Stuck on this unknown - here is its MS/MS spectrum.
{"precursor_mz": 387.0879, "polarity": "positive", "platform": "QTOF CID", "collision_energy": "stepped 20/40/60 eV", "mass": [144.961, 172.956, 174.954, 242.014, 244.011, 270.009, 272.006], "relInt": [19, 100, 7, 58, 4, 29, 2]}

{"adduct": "[M+H]+", "neutral_mass": "386.0800", "precursor_ion": "C17H21Cl2N2O4+", "fragments": "270.009 C12H10Cl2NO2+; 242.014 C11H10Cl2NO+; 172.956 C7H3Cl2O+; 144.961 C6H3Cl2+", "formula": "C17H20Cl2N2O4", "rdbe": "8", "groups": "carboxylic acid, amide, benzene ring, pyrrolidine, aryl chloride", "name": "4-{[1-(3,5-dichlorobenzoyl)pyrrolidin-2-yl]formamido}pentanoic acid", "smiles": "CC(CCC(=O)O)NC(=O)C1CCCN1C(=O)c1cc(Cl)cc(Cl)c1"}
